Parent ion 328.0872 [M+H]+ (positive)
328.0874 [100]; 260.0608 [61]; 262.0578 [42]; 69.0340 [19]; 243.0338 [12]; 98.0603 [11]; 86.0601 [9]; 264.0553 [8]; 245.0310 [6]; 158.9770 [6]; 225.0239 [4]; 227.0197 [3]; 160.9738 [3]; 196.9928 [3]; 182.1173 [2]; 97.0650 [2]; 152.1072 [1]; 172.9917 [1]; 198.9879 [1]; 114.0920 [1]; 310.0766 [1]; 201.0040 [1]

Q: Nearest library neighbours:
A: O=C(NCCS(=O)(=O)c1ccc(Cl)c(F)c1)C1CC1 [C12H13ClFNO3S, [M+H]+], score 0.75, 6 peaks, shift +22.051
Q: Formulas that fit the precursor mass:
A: C16H19Cl2NO2 (+2.0 ppm), C13H18N3O3PS (-2.2 ppm), C9H16Cl2FN7O (+6.7 ppm), C11H17Cl2F2N5 (-9.1 ppm); 73 CHNOPSFCl formulas within 10 ppm
Q: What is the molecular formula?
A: C16H19Cl2NO2
Q: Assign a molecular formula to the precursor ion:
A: C16H20Cl2NO2+
Q: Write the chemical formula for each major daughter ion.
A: 260.0608 C12H16Cl2NO+; 243.0338 C12H13Cl2O+; 69.0340 C4H5O+
Q: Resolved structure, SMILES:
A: O=C(NCC1(c2ccc(Cl)cc2Cl)CCOCC1)C1CC1
Q: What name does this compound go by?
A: N-{[4-(2,4-dichlorophenyl)oxan-4-yl]methyl}cyclopropanecarboxamide
Q: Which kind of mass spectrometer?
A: Bruker timsTOF Pro 2
Q: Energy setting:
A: 20 eV
Q: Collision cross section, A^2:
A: 169.7
